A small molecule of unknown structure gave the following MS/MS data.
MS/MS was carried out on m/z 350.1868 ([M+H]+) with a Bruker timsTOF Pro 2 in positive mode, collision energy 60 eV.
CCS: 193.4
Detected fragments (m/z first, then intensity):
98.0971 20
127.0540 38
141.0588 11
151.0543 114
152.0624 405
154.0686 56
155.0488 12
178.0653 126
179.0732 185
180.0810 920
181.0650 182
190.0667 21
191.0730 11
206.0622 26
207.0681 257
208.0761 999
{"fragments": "208.0761 C14H10NO+; 207.0681 C14H9NO+; 180.0810 C13H10N+; 179.0732 C13H9N+; 178.0653 C13H8N+", "formula": "C21H23N3O2", "rdbe": "12", "groups": "amide; tertiary amine; benzene ring; pyridine; furan", "smiles": "CCN(CC(=O)NC(c1cccnc1)c1cc2ccccc2o1)C1CC1"}
